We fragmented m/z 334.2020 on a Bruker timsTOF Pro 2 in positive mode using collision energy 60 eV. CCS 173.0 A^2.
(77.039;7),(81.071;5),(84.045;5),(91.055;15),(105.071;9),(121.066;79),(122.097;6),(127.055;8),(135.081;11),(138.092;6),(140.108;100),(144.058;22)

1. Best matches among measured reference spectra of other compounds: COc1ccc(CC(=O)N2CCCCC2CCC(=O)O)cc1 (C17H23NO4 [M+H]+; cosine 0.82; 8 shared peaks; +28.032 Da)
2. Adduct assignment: [M+H]+
3. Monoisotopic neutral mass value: 333.1940
4. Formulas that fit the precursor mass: C19H27NO4 (+2.1 ppm), C20H28FNS (+6.2 ppm), C16H31NO4S (-8.0 ppm); 20 CHNOPSFCl formulas within 10 ppm
5. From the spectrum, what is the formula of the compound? C19H27NO4
6. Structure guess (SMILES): O=C(O)CCC1CCCCN1C(=O)CCCc1ccc(OC)cc1
7. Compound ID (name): 3-{1-[4-(4-methoxyphenyl)butanoyl]piperidin-2-yl}propanoic acid
